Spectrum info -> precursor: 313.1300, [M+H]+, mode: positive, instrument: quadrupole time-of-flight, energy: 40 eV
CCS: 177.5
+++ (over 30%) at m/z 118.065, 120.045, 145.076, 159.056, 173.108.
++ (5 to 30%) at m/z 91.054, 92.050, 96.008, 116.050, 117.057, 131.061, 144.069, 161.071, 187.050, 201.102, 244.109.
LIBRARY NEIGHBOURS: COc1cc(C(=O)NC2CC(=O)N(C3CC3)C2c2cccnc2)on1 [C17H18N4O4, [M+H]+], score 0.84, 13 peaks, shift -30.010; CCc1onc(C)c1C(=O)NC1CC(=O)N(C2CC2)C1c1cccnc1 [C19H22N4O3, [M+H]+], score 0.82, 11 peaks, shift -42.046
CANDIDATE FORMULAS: C16H16N4O3 (+1.5 ppm), C8H17F5N4O3 (+2.1 ppm), C11H17ClN8O (+4.3 ppm), C9H13FN10O2 (+6.5 ppm); 40 CHNOPSFCl formulas within 10 ppm
FORMULA: C16H16N4O3
GROUPS: amide; lactam; pyridine
SMILES: C1(c2cccnc2)C(NC(=O)c2ccon2)CC(=O)N1C1CC1
